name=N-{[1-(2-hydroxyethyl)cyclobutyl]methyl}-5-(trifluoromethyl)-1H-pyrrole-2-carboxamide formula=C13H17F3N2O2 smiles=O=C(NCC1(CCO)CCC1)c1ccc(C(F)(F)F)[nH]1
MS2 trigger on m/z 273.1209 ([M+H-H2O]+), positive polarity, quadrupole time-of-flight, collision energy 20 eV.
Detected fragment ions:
m/z (Th)	Abund	annotation
95.0852	0.260	C7H11+
112.1131	0.103	C7H14N+
142.0113	0.021	C6H2F2NO+
162.0175	0.616	C6H3F3NO+
179.0413	0.044
179.0449	0.035
179.0483	0.029
191.0432	0.144	C7H6F3N2O+
273.1211	1.000	C13H16F3N2O+
CCS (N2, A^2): 159.6
